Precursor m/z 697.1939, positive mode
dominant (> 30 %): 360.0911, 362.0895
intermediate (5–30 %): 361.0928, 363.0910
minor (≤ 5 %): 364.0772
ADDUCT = [2M+Na]+
NEUTRAL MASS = 337.1016
FORMULA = C16H20ClN3OS
INSTRUMENT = Bruker timsTOF Pro 2
COLLISION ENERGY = stepped 20/40/60 eV
CCS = 253.6
